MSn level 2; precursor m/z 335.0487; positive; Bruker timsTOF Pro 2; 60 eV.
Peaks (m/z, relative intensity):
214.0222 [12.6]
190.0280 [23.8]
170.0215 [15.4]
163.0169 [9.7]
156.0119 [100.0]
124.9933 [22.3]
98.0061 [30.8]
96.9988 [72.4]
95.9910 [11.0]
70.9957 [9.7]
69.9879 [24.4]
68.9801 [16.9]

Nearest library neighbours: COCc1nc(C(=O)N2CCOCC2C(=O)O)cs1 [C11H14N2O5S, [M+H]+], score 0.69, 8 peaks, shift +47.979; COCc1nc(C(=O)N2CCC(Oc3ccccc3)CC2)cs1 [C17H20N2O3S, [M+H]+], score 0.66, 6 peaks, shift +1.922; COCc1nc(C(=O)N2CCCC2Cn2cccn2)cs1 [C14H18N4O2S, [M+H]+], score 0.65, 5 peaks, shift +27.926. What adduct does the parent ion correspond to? [M+H]+. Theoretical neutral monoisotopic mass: 334.0399. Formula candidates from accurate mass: C10H11F5N2O3S (+1.1 ppm), C13H10F4N2O2S (+4.5 ppm), C8H11ClF4N6S (+7.1 ppm); 113 CHNOPSFCl formulas within 10 ppm. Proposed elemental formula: C13H10F4N2O2S. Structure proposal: COCc1nc(C(=O)Nc2cc(C(F)(F)F)ccc2F)cs1.
